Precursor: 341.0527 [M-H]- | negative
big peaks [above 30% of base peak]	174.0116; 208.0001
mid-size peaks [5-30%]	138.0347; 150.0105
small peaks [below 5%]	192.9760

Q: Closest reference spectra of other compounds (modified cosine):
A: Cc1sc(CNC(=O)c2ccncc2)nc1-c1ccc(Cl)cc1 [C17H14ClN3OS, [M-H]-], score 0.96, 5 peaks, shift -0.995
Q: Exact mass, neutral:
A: 342.0594
Q: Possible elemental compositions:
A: C18H15ClN2OS (+1.8 ppm), C15H13ClF6 (-3.0 ppm), C16H20ClO2PS (-3.0 ppm); 118 CHNOPSFCl formulas within 10 ppm
Q: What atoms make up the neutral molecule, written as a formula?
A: C18H15ClN2OS
Q: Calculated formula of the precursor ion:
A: C18H14ClN2OS-
Q: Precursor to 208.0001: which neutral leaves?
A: C8H7NO
Q: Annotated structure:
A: Cc1sc(CNC(=O)c2ccccc2)nc1-c1ccc(Cl)cc1
Q: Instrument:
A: Bruker timsTOF Pro 2
Q: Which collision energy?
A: 40 eV
Q: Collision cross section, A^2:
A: 188.4
